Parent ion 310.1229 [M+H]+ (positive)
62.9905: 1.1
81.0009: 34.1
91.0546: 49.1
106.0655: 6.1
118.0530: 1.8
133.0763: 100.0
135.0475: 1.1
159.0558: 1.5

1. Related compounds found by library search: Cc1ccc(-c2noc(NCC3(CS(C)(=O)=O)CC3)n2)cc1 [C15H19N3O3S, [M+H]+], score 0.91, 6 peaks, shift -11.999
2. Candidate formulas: C14H19N3O3S (+2.9 ppm), C11H17F2N3O5 (+6.5 ppm), C16H20ClNO3 (+7.9 ppm); 37 CHNOPSFCl formulas within 10 ppm
3. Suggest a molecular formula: C14H19N3O3S
4. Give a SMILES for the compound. Cc1ccc(-c2noc(NC(C)CCS(C)(=O)=O)n2)cc1
5. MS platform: Bruker timsTOF Pro 2
6. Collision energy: 40 eV
7. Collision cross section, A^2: 244.1
